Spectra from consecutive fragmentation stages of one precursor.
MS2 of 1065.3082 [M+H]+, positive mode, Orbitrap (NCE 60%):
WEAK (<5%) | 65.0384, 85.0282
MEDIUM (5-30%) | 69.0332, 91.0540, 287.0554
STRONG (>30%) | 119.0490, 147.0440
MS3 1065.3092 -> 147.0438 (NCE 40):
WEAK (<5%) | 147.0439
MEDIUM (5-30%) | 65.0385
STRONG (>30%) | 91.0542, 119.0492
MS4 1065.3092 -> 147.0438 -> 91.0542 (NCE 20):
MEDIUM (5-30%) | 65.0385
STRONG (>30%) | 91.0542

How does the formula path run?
C48H57O27+ -(C39H50O25)-> C9H7O2+ -(C2O2)-> C7H7+
FORMULA: C48H56O27
NP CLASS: Shikimates and Phenylpropanoids / Flavonoids / Flavonols
SMILES: CC1OC(OC2C(Oc3c(-c4ccc(O)cc4)oc4cc(OC5OC(CO)C(O)C(OC6OC(CO)C(O)C(O)C6O)C5OC(=O)C=Cc5ccc(O)cc5)cc(O)c4c3=O)OC(CO)C(O)C2O)C(O)C(O)C1O
